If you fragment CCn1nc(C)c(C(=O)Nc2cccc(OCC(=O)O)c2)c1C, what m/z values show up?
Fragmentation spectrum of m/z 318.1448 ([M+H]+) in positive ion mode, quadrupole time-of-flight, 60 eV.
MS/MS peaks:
MAJOR (>30%)	123.0558 [C6H7N2O+]
MODERATE (5-30%)	97.0764 [C5H9N2+]; 151.0870 [C8H11N2O+]
MINOR (<5%)	82.0291; 109.0763 [C6H9N2+]; 124.0998 [C7H12N2+]; 125.1070 [C7H13N2+]; 129.0578
Ion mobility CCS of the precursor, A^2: 167.3
